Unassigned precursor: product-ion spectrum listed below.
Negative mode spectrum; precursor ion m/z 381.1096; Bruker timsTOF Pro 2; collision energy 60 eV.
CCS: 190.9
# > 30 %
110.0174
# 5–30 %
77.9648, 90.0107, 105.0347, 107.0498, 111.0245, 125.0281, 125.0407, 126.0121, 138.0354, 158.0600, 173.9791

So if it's [M-H]-, the molecule itself is 381.1096 + 1.0073 = 382.1169 Da.
Considering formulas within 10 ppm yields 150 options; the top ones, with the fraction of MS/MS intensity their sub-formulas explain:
C13H18N8O4S -0.8 ppm, 100%
C18H18ClF3N4 -0.9 ppm, 98%
C18H20F2N2O3S +1.6 ppm, 100%
C13H18N8O4S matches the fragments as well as C18H20F2N2O3S; still, the formula is C18H20F2N2O3S (+1.6 ppm, RDBE 9).
Fragment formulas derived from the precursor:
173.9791 C6H3FO3S-, loss of C12H16FN2
125.0407 C7H6FO-, loss of C11H13FN2O2S
110.0174 C6H3FO-, loss of C12H16FN2O2S
107.0498 C7H7O-, loss of C11H12F2N2O2S
105.0347 C7H5O-, loss of C11H14F2N2O2S
90.0107 C6H2O-, loss of C12H17F2N2O2S
77.9648 NO2S-, loss of C18H19F2NO
Bond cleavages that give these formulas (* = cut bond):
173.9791 *Oc1ccc(S(*)(=O)=O)c(F)c1
125.0407 *c1ccc(OC)cc1F
110.0174 *Oc1ccc(*)c(F)c1
107.0498 *c1ccc(OC)cc1*
Taken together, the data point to COc1ccc(S(=O)(=O)NCC2CCN(c3ccc(F)cc3)C2)c(F)c1 (C18H20F2N2O3S).
FYI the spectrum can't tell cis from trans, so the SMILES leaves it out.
